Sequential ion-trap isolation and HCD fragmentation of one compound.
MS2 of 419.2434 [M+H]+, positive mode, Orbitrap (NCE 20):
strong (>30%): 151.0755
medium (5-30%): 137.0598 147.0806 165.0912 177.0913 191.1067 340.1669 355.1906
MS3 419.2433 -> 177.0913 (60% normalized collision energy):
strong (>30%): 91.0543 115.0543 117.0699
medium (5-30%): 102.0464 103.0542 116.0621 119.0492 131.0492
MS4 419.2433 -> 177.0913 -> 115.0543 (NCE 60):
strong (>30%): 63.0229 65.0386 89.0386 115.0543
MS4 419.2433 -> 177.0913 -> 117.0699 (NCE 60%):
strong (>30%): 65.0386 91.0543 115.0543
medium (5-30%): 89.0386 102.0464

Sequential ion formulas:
C24H35O6+ -(C13H22O4)-> C11H13O2+ -(C2H6O2)-> C9H7+
C24H35O6+ -(C13H22O4)-> C11H13O2+ -(C2H4O2)-> C9H9+
Formula:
C24H34O6
Structure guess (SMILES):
COCC(Cc1ccc(OC)c(OC)c1)C(COC)Cc1ccc(OC)c(OC)c1
Assigned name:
Phyllanthin
What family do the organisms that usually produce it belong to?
Phyllanthaceae
